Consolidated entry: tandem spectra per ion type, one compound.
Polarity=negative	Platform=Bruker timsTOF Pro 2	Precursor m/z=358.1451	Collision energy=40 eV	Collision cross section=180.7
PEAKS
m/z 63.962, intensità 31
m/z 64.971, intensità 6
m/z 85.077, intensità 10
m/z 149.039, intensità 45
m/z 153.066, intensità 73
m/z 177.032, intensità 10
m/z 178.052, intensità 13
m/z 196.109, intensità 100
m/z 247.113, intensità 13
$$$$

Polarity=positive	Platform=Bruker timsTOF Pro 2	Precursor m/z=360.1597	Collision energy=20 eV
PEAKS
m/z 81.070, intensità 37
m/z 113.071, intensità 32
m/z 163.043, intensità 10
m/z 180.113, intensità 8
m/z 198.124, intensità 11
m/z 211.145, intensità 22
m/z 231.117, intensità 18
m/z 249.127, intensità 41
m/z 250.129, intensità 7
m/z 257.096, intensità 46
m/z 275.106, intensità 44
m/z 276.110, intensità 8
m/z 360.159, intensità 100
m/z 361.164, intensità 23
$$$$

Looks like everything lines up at 359.1524 from 358.1451 as [M-H]-; 359.1524 from 360.1597 as [M+H]+ neutral.
1. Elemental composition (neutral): C15H25N3O5S
2. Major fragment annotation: from the [M+H]+ precursor, 275.106 C11H19N2O4S+; 257.096 C11H17N2O3S+; 249.127 C10H21N2O3S+; 113.071 C5H9N2O+; 81.070 C6H9+
3. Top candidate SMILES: O=C(NC1CC1)C(=O)N1CCN(S(=O)(=O)CC2CCCCO2)CC1
